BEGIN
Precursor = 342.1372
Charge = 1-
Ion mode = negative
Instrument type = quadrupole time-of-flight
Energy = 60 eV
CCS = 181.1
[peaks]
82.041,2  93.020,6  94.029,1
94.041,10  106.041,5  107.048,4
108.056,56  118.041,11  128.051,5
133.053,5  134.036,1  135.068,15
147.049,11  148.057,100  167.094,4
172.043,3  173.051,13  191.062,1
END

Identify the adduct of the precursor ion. [M-H]-
Monoisotopic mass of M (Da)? 343.1445
Give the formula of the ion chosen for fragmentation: C17H17FN5O2-
Which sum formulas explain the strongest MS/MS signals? 173.051 C10H6FN2-; 148.057 C9H7FN-; 135.068 C6H7N4-; 118.041 C6H4N3-; 108.056 C5H6N3-
Q: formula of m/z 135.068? C6H7N4-
Going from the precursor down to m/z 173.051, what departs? C7H11N3O2
From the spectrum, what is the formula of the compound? C17H18FN5O2
How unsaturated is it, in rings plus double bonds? 11
Q: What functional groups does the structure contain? amide; methoxy; benzene ring; indole; pyrrolidine; aryl fluoride
What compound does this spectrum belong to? 6-fluoro-2-[(2S,4R)-4-methoxy-2-(1H-1,2,4-triazol-5-yl)pyrrolidine-1-carbonyl]-4-methyl-1H-indole
Can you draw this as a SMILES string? COC1CC(c2ncn[nH]2)N(C(=O)c2cc3c(C)cc(F)cc3[nH]2)C1
